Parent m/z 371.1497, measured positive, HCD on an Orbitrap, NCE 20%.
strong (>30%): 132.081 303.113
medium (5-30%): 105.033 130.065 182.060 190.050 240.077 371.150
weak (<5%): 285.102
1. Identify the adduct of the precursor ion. [M+H]+
2. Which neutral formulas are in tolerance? C22H18N4O2 (-1.5 ppm), C19H24F2O3S (+2.7 ppm), C16H23ClN4O4 (+4.4 ppm); 45 CHNOPSFCl formulas within 5 ppm
3. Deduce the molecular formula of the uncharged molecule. C22H18N4O2
4. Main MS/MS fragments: 303.113 C19H15N2O2+; 285.102 C19H13N2O+; 132.081 C9H10N+; 130.065 C9H8N+
5. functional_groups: amide, benzene ring, pyrazole
6. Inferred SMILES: O=C(c1coc(-c2ccccc2)n1)N1CC(n2cccn2)Cc2ccccc21
